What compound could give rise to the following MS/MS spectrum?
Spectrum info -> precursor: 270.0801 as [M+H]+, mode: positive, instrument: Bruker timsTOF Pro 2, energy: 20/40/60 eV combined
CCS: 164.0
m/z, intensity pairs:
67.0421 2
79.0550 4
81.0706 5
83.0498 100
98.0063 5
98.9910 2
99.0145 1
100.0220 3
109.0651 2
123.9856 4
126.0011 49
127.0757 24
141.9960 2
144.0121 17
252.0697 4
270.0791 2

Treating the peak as [M+H]+ leaves a neutral of 270.0801 - 1.0073 = 269.0728 Da.
10 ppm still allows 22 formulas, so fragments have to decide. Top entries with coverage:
C9H16FNO5S -1.9 ppm, 75%
C12H15NO4S +2.4 ppm, 99%
C10H12FN5OS -6.8 ppm, 85%
On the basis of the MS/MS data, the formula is C12H15NO4S (+2.4 ppm; 6 rings and double bonds).
Assigned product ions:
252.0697 C12H14NO3S+, loss of water (H2O)
144.0121 C5H6NO2S+, loss of C7H10O2
127.0757 C7H11O2+, loss of C5H5NO2S
126.0011 C5H4NOS+, loss of C7H12O3
123.9856 C5H2NOS+, loss of C7H14O3
98.0063 C4H4NS+, loss of C8H12O4
83.0498 C5H7O+, loss of C7H9NO3S
81.0706 C6H9+, loss of C6H7NO4S
79.0550 C6H7+, loss of C6H9NO4S
Q: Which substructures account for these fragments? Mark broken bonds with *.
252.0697 *C(=O)c1csc(NC(=O)CC2CCOCC2)c1
144.0121 *Nc1cc(C(=O)O)cs1
127.0757 *C(=O)CC1CCOCC1
98.0063 *Nc1cc(*)cs1
Structure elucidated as O=C(CC1CCOCC1)Nc1cc(C(=O)O)cs1; its formula is C12H15NO4S.
